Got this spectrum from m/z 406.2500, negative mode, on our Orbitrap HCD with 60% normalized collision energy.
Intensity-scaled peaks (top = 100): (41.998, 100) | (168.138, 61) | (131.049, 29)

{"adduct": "[M-H]-", "neutral_mass": "407.2573", "candidate_formulas": "C25H33N3O2 (0.0 ppm), C17H35ClFN7O (-0.7 ppm), C22H37ClF3N (+1.5 ppm); 19 CHNOPSFCl formulas within 5 ppm", "formula": "C25H33N3O2", "precursor_ion": "C25H32N3O2-", "fragments": "41.998 CNO-", "class": "Organic acids and derivatives > Carboxylic acids and derivatives", "name": "trans-N-[(2R)-1-oxo-3-phenyl-1-(pyridin-3-ylmethylamino)propan-2-yl]-4-propan-2-ylcyclohexane-1-carboxamide", "smiles": "c1cncc(CNC(=O)C(Cc2ccccc2)NC(=O)C2CCC(C(C)C)CC2)c1"}
